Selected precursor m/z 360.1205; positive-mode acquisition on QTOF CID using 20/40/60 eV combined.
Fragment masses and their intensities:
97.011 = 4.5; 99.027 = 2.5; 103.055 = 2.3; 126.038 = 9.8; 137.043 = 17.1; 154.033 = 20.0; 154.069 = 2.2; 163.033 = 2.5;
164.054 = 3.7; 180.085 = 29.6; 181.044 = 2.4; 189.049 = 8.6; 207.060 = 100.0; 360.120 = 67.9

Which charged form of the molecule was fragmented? [M+H]+. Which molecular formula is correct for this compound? C18H21N3OS2. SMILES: Cc1sc2nc(C(C)N3CCCC3c3ccsc3)[nH]c(=O)c2c1C.
